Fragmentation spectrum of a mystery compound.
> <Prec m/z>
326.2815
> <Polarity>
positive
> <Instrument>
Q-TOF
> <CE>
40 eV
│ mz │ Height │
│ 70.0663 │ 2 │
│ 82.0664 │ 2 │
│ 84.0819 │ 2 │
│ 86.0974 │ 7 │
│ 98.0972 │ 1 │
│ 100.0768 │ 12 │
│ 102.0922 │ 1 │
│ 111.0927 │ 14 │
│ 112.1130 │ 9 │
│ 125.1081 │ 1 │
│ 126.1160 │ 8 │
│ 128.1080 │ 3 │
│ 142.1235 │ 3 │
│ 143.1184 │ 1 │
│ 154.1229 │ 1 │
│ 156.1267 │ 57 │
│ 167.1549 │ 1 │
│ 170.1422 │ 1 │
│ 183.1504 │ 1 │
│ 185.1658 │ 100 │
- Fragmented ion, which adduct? [M+H]+
- Formula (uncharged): C18H35N3O2
- Assigned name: N-cyclohexyl-3-[3-ethyl-4-(2-hydroxypropyl)piperazin-1-yl]propanamide
- Structure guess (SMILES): CCC1CN(CCC(=O)NC2CCCCC2)CCN1CC(C)O
